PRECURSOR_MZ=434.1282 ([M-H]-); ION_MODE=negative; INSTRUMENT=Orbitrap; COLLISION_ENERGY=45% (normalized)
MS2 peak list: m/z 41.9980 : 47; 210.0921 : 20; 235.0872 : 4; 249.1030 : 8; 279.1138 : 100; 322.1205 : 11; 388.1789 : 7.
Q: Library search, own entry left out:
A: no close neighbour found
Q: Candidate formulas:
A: C12H24F6N3O5P (-0.7 ppm), C24H22ClN3O3 (+1.2 ppm), C11H23F6N5O4S (-4.6 ppm); 99 CHNOPSFCl formulas within 5 ppm
Q: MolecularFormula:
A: C24H22ClN3O3
Q: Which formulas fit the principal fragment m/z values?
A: 322.1205 C18H16N3O3-; 279.1138 C17H15N2O2-; 249.1030 C16H13N2O-; 210.0921 C14H12NO-; 41.9980 CNO-
Q: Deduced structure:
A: Cc1ccc(C(=O)Nc2ccc(C(=O)NCCNC(=O)c3ccccc3Cl)cc2)cc1
